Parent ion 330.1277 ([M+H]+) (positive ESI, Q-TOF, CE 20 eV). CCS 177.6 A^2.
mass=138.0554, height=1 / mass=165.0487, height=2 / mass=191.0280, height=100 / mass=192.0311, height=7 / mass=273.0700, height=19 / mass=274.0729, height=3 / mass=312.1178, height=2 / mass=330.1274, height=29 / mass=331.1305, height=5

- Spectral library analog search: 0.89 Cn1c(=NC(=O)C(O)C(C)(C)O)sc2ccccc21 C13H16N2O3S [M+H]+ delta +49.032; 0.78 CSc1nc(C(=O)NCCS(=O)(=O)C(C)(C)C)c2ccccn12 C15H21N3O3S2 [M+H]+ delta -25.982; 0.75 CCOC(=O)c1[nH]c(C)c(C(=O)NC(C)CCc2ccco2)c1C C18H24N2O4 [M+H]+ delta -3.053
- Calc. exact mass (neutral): 329.1198
- Determine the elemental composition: C17H19N3O2S
- Give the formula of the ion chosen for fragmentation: C17H20N3O2S+
- Note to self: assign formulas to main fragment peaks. 273.0700 C14H13N2O2S+; 191.0280 C9H7N2OS+
- Please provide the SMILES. c1cccc2c1sc(=NC(=O)C1(C(=O)NC3CC3)CCC1)n2C
